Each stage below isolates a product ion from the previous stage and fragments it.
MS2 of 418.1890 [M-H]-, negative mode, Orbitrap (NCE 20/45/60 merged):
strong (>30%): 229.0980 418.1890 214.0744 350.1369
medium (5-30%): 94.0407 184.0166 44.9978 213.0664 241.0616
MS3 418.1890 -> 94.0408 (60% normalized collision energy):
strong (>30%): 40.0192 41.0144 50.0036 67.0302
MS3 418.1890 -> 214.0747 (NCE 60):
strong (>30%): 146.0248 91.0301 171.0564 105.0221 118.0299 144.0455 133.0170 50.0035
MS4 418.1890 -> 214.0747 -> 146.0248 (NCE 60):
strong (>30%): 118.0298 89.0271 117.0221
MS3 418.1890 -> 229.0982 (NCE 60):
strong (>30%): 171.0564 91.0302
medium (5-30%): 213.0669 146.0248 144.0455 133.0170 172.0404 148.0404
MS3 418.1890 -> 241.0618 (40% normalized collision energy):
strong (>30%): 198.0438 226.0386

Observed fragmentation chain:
C23H24N5O3- -(C19H20N2O3)-> C4H4N3-
C23H24N5O3- -(C11H14N3O)-> C12H10N2O2-
C23H24N5O3- -(C10H11N3O)-> C13H13N2O2-
C23H24N5O3- -(C10H15N3)-> C13H9N2O3-
FORMULA: C23H25N5O3
SMILES: COc1cc(OC)cc(-c2cccc(NC(=O)C3CCN(c4cnccn4)CC3)n2)c1
